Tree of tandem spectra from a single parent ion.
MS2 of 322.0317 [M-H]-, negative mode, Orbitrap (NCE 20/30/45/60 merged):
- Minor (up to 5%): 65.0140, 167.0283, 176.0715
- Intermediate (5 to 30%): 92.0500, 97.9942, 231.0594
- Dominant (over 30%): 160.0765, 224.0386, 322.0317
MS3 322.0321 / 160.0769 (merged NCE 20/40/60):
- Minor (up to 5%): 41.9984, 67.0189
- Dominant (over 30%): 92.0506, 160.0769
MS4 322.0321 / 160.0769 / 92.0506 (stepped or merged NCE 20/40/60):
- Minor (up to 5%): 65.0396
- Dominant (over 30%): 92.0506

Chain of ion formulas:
C13H12N3O3S2-, minus C3H2N2O2S2 gives C10H10NO-, minus C4H4O gives C6H6N-
State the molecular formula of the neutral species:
C13H13N3O3S2
Which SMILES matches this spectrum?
O=C(Nc1ccc(S(=O)(=O)Nc2nccs2)cc1)C1CC1
